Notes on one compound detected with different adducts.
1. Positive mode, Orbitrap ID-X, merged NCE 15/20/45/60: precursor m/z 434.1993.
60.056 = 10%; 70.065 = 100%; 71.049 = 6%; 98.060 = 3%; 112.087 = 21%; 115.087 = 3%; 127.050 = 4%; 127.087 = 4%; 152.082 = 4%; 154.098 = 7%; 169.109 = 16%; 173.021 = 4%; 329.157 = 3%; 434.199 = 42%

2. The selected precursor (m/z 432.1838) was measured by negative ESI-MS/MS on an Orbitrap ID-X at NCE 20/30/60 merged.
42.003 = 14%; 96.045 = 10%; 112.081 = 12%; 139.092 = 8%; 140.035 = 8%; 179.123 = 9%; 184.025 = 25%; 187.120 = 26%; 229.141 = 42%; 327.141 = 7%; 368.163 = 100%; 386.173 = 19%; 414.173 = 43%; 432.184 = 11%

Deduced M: 433.1920 from 434.1993 as [M+H]+, 433.1911 from 432.1838 as [M-H]-.
- Formula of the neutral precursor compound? C15H27N7O8
- Assign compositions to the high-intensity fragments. from the [M-H]- precursor, 414.173 C15H24N7O7-; 229.141 C8H17N6O2-; 184.025 C7H6NO5-; 140.035 C6H6NO3-; 96.045 C5H6NO-
- Which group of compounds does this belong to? Carboxylic acids and derivatives / Amino acids, peptides, and analogues
- Write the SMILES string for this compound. NC(N)=NCCCC(N)C(=O)NCC(=O)NC(CC(=O)O)C(=O)NC(CO)C(=O)O
- Chemical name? Arg-gly-asp-ser
